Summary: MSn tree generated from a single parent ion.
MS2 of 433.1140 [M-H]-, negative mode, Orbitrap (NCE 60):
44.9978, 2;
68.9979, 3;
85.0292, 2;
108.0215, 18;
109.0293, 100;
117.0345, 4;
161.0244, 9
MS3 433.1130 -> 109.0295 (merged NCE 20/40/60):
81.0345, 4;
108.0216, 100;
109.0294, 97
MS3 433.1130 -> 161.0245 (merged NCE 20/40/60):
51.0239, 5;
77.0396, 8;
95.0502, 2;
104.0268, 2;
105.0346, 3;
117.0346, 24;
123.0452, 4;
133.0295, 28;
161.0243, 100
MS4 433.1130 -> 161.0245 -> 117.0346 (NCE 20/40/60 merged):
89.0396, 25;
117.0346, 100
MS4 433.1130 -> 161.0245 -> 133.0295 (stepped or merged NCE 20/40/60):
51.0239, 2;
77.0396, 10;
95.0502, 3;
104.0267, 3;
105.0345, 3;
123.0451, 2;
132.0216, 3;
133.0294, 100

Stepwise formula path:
C21H21O10- -(C15H16O8)-> C6H5O2-
C21H21O10- -(C12H16O7)-> C9H5O3- -(CO2)-> C8H5O-
C21H21O10- -(C12H16O7)-> C9H5O3- -(CO)-> C8H5O2-
{"formula": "C21H22O10", "name": "Robustaside D", "smiles": "O=C1C=CC(O)(C=CC(=O)OCC2OC(Oc3ccc(O)cc3)C(O)C(O)C2O)C=C1", "reported_from": "Grevillea robusta"}
